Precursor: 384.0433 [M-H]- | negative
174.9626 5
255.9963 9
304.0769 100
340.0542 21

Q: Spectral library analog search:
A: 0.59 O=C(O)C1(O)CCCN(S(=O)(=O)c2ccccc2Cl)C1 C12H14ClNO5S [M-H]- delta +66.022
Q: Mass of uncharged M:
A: 385.0499
Q: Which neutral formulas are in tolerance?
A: C15H16ClN3O5S (+1.7 ppm), C17H13ClN5O2P (+2.7 ppm), C18H12FN3O4S (-7.0 ppm), C18H18ClF2NS2 (-8.2 ppm); 182 CHNOPSFCl formulas within 10 ppm
Q: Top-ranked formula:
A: C15H16ClN3O5S
Q: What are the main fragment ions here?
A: 340.0542 C14H15ClN3O3S-; 304.0769 C14H14N3O3S-; 255.9963 C9H7ClN3O2S-; 174.9626 C6H4ClO2S-
Q: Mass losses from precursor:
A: CO2 (carbon dioxide) to 340.0542
Q: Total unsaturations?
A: 9
Q: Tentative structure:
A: O=C(O)c1ccc(S(=O)(=O)Nc2ccn(C3CCOCC3)n2)cc1Cl
Q: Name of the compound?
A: 2-chloro-4-{[1-(oxan-4-yl)-1H-pyrazol-3-yl]sulfamoyl}benzoic acid
Q: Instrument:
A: Bruker timsTOF Pro 2
Q: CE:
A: 20 eV
Q: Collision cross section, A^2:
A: 176.9
